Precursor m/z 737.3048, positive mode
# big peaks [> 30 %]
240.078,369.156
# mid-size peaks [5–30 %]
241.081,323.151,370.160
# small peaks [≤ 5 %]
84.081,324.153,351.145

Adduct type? [2M+H]+. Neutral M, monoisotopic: 368.1485. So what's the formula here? C19H20N4O4. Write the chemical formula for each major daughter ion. 323.151 C18H19N4O2+; 240.078 C13H10N3O2+. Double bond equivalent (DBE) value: 12. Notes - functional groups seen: carboxylic acid; amide; benzene ring; piperidine; pyrimidine. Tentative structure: C1CCC(C(=O)O)N(C(=O)c2cccc(NC(=O)c3ccnc(C)n3)c2)C1. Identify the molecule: 1-[3-(2-methylpyrimidine-4-amido)benzoyl]piperidine-2-carboxylic acid. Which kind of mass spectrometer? Bruker timsTOF Pro 2. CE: 20/40/60 eV combined. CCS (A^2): 265.3.
